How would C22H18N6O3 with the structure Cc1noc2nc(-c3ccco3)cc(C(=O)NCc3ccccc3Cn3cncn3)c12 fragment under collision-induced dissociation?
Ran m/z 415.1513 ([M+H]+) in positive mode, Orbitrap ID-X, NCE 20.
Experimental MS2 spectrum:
118.065 | 42%
172.087 | 49%
227.045 | 100%
346.118 | 99%
384.109 | 2%
415.151 | 10%
